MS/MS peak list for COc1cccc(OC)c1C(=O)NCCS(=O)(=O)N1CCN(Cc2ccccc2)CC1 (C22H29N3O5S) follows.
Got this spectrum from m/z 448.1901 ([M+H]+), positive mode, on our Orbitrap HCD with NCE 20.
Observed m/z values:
HIGH (30-100%): 165.0546 [C9H9O3+]
MID (5-30%): 177.1387 [C11H17N2+]; 272.0594 [C11H14NO5S+]; 286.0748 [C12H16NO5S+]; 448.1912 [C22H30N3O5S+]
LOW (0-5%): 163.1229 [C10H15N2+]
